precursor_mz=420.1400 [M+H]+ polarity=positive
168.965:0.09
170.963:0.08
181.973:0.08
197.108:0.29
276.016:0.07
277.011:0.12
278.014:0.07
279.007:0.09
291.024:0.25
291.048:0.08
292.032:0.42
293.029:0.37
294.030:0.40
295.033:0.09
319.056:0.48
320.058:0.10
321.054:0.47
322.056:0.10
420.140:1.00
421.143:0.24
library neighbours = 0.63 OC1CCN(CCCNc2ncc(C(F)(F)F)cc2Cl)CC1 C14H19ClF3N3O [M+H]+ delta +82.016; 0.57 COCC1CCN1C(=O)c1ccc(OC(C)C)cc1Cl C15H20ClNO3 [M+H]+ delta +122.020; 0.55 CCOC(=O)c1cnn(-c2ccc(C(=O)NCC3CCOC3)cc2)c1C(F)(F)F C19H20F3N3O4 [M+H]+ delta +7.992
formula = C19H26BrN5O
name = 2-{3-[(3-bromophenyl)methyl]-5H,6H,7H,8H-[1,2,4]triazolo[4,3-a]pyrazin-7-yl}-N,N-diethylpropanamide
smiles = CCN(CC)C(=O)C(C)N1CCn2c(Cc3cccc(Br)c3)nnc2C1
instrument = Bruker timsTOF Pro 2
collision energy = 20/40/60 eV combined
ccs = 186.2
